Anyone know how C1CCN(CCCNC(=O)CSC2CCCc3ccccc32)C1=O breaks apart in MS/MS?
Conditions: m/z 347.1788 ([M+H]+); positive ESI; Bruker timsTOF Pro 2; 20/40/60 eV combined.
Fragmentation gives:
strong (>30%): 91.064 98.062 131.089
medium (5-30%): 97.021 155.083 161.083 194.117 207.130 219.147 271.129 289.160
Ion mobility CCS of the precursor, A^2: 270.3
